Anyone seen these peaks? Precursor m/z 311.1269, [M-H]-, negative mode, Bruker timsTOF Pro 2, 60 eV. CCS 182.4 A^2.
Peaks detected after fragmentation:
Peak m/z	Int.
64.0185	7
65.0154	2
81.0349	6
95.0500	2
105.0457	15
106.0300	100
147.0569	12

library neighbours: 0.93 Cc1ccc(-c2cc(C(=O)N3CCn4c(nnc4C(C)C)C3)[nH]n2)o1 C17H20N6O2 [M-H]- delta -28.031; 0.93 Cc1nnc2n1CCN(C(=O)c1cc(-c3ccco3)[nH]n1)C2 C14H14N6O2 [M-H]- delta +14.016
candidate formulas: C15H16N6O2 (+2.3 ppm), C14H26ClFO2S (+5.0 ppm), C12H26ClN2O3P (-8.9 ppm); 42 CHNOPSFCl formulas within 10 ppm
formula: C15H16N6O2
precursor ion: C15H15N6O2-
fragments: 147.0569 C8H7N2O-; 105.0457 C6H5N2-; 81.0349 C5H5O-; 64.0185 C4H2N-
smiles: Cc1ccc(-c2cc(C(=O)N3CCn4c(C)nnc4C3)[nH]n2)o1
